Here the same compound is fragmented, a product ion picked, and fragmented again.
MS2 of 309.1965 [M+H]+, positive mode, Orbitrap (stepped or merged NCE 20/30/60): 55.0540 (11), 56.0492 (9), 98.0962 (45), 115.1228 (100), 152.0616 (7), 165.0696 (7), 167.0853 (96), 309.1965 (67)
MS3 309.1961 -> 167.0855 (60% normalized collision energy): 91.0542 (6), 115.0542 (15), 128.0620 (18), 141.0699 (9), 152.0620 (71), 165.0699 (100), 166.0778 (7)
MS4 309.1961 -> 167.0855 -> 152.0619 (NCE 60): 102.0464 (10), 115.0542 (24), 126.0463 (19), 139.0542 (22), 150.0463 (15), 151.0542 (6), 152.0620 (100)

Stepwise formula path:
C20H25N2O+ -(C7H14N2O)-> C13H11+ -(CH3)-> C12H8+
Formula	C20H24N2O
Smiles	CC1CC(CN)CN1C(=O)Cc1ccc(-c2ccccc2)cc1
